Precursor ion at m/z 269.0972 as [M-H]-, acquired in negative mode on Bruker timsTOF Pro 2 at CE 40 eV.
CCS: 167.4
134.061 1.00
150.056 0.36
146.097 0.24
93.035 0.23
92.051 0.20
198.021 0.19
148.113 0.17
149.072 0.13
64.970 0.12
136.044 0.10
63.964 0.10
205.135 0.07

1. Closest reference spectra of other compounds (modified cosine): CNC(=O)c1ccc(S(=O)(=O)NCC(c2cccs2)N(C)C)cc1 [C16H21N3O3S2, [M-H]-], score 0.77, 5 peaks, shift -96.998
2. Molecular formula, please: C12H18N2O3S
3. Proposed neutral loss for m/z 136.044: C8H7NO
4. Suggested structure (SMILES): CNC(=O)c1ccc(S(=O)(=O)NCC(C)C)cc1
5. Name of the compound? N-methyl-4-[(2-methylpropyl)sulfamoyl]benzamide
